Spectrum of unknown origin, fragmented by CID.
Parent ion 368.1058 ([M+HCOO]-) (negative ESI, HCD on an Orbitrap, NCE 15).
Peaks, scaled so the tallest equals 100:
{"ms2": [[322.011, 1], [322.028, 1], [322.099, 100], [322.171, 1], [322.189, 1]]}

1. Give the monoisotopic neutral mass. 323.1070
2. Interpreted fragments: 322.099 C18H13FN3O2-
3. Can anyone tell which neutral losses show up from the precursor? CH2O2 (formic acid from the adduct) to 322.099
4. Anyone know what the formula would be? C18H14FN3O2
5. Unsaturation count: 13
6. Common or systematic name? 4-cyano-N-[1-(4-fluorophenyl)-2-oxopyrrolidin-3-yl]benzamide
7. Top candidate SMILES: N#Cc1ccc(C(=O)NC2CCN(c3ccc(F)cc3)C2=O)cc1
